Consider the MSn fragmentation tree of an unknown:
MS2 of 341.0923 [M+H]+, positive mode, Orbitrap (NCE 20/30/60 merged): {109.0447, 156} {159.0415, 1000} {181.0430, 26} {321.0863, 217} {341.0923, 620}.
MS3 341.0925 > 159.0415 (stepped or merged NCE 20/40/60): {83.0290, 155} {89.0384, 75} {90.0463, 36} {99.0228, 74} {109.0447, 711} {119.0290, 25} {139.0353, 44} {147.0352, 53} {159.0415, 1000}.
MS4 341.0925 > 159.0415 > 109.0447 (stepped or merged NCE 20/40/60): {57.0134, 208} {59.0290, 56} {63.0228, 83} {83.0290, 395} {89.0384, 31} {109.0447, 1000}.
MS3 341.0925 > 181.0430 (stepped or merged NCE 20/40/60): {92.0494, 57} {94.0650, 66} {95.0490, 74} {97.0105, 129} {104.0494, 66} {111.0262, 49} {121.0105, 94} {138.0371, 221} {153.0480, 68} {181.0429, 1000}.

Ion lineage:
C16H16F3N2OS+ -(C8H10N2OS)-> C8H6F3+ -(CF2)-> C7H6F+
C16H16F3N2OS+ -(C8H7F3)-> C8H9N2OS+
{"formula": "C16H15F3N2OS", "name": "4-({[4-(trifluoromethyl)phenyl]methyl}sulfanyl)-1,2,5,6,7,8-hexahydroquinazolin-2-one", "smiles": "O=c1nc(SCc2ccc(C(F)(F)F)cc2)c2c([nH]1)CCCC2"}
